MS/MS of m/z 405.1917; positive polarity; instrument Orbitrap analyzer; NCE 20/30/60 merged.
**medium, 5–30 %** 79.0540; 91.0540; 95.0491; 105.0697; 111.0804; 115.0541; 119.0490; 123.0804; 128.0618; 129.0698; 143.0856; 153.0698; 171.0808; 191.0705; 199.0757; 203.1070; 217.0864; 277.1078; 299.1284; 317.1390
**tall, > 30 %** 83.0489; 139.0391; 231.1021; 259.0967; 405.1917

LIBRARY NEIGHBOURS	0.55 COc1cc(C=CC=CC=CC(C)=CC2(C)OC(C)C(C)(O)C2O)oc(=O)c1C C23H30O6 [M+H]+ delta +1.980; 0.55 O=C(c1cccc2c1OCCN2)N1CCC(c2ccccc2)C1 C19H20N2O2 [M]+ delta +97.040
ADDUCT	[M+H]+
FORMULA	C22H28O7
PRECURSOR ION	C22H29O7+
FRAGMENTS	277.1078 C15H17O5+; 259.0967 C15H15O4+; 231.1021 C14H15O3+; 139.0391 C7H7O3+; 83.0489 C5H7O+
CLASS	Furofurans
SMILES	Cc1c(OC)cc(=O)oc1C=CC=CC=CC1OC2OC(C)C(C)(O)C2(C)C1O
NAME	Asteltoxin C
REPORTED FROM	Pochonia bulbillosa
